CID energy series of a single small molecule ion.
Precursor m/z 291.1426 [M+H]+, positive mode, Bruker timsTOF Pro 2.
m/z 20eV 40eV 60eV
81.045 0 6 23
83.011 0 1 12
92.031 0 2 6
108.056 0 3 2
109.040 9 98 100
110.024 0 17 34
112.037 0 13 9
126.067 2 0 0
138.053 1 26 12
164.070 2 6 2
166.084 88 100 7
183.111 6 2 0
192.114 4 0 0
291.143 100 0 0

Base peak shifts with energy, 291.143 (C12H18F3N4O+) first, then 109.040 (C5H5N2O+) at the top of the ramp.
FRAGMENTS: 166.084 C7H11F3N+; 138.053 C5H7F3N+; 112.037 C3H5F3N+; 109.040 C5H5N2O+; 83.011 C2H2F3+; 81.045 C4H5N2+
FORMULA: C12H17F3N4O
NAME: 2-methyl-N-[1-(2,2,2-trifluoroethyl)piperidin-4-yl]-1H-imidazole-4-carboxamide
SMILES: Cc1ncc(C(=O)NC2CCN(CC(F)(F)F)CC2)[nH]1
